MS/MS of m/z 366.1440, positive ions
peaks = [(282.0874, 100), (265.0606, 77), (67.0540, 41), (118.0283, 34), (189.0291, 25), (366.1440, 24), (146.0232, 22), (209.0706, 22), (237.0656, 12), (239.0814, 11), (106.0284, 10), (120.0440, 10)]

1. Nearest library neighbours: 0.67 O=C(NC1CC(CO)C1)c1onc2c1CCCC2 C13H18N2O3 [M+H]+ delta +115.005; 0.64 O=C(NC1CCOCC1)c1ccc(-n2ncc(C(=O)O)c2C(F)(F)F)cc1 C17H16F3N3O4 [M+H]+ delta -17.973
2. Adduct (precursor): [M+H]+
3. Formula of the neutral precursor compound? C20H19N3O4
4. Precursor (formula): C20H20N3O4+
5. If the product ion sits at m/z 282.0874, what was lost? C5H8O
6. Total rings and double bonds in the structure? 13
7. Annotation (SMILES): O=C(NC(CO)C1CC1)c1ccc2c(=O)n(-c3ccccc3)c(=O)[nH]c2c1
8. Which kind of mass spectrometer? Orbitrap ID-X
9. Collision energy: merged NCE 20/30/60
